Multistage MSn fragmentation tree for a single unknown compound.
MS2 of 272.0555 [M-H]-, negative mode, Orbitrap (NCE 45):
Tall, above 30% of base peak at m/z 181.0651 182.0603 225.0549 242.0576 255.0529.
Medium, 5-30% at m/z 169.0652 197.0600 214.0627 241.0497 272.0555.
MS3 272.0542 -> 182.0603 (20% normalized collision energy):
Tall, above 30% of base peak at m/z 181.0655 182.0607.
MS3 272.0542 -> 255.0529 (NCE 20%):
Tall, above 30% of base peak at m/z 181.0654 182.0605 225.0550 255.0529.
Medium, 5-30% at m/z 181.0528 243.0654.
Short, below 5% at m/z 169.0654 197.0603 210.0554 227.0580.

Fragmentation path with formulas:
C14H10NO5- -(HO)-> C14H9NO4-
FORMULA	C14H11NO5
CLASS	Benzene and substituted derivatives / Benzophenones
NAME	Tolcapone
SMILES	c1cc(C(=O)c2cc(O)c(O)c([N+](=O)[O-])c2)ccc1C
